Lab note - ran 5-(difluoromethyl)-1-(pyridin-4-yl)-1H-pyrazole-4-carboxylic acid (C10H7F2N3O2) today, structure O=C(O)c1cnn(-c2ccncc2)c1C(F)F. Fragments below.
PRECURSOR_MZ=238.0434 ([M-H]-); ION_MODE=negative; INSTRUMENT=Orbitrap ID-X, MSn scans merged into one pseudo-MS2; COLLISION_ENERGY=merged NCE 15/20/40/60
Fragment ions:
41.0030 4
42.9987 29
50.0033 58
66.0347 3
94.0295 92
97.0205 100 C4H2FN2-
117.0267 27 C4H3F2N2-
126.0347 7
147.0359 10
174.0466 29 C9H5FN3-
194.0528 42 C9H6F2N3-
238.0427 8 C10H6F2N3O2-
